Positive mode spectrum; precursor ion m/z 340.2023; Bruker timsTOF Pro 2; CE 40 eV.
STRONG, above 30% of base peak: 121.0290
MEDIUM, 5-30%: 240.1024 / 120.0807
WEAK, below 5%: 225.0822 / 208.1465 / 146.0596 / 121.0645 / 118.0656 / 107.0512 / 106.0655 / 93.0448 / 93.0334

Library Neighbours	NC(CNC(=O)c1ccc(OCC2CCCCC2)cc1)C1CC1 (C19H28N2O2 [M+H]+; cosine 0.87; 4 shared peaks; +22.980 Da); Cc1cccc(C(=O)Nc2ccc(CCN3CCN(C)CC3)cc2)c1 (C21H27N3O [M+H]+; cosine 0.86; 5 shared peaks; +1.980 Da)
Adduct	[M+H]+
Neutral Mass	339.1947
Formula	C20H25N3O2
Fragments	240.1024 C15H14NO2+, 121.0290 C7H5O2+, 120.0807 C8H10N+
Groups	amide; phenol; tertiary amine; benzene ring; piperazine
Smiles	CN1CCN(CCc2ccc(NC(=O)c3cccc(O)c3)cc2)CC1
